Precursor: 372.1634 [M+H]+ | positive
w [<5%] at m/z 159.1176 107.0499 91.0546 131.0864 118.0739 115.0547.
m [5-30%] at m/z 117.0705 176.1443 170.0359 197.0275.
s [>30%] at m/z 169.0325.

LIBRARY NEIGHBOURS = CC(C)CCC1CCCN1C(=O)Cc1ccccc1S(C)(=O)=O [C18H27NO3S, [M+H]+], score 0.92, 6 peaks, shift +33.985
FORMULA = C21H25NO3S
FRAGMENTS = 176.1443 C12H18N+, 169.0325 C8H9O2S+, 117.0705 C9H9+
SMILES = CC1CC(c2ccccc2)C(C)N1C(=O)Cc1ccccc1S(C)(=O)=O
INSTRUMENT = Bruker timsTOF Pro 2
COLLISION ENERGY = 40 eV
CCS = 187.0
